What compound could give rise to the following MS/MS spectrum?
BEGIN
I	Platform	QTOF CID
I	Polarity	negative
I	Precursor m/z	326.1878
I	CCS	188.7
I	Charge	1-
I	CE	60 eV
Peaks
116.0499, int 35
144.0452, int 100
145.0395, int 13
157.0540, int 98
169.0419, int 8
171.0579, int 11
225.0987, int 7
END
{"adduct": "[M-H]-", "formula": "C19H25N3O2", "smiles": "CC(C)C(=O)N1CCC(NCc2cc3ccccc3nc2O)CC1"}
